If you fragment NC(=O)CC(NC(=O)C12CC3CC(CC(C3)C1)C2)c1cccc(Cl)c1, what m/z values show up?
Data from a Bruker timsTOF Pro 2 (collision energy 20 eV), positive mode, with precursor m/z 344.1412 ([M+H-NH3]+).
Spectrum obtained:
344.1417 100 C20H23ClNO2+
302.1315 53 C18H21ClNO+
180.1385 11 C11H18NO+
165.0105 10 C9H6ClO+
163.1120 12 C11H15O+
135.1173 99 C10H15+
Ion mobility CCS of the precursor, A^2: 184.7
